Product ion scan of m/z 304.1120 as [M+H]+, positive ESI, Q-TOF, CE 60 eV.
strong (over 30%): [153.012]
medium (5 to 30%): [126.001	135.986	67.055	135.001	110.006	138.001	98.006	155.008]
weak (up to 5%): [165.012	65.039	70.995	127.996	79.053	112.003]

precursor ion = C15H18N3O2S+
fragments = 153.012 C6H5N2OS+; 135.986 C6H2NOS+; 67.055 C5H7+
formula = C15H17N3O2S
rdbe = 9
smiles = CN(Cc1nc2ccsc2c(=O)[nH]1)C(=O)CC1C=CCC1
